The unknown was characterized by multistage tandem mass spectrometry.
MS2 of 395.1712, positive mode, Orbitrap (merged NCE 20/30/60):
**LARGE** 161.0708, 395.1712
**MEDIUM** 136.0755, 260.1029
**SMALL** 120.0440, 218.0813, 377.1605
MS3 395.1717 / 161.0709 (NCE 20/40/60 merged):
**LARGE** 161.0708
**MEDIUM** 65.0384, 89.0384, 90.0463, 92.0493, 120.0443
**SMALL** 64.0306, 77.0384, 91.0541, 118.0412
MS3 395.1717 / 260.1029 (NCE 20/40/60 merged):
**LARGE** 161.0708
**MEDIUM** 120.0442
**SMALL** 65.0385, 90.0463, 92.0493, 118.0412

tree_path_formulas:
C21H23N4O4+, minus C12H14N2O3 gives C9H9N2O+
C21H23N4O4+, minus C8H9NO gives C13H14N3O3+
- How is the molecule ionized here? [M+H]+
- Anyone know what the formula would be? C21H22N4O4
- Give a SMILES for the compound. COc1cccc(N2CC(C(=O)NCc3cc(-c4ccco4)n(C)n3)CC2=O)c1
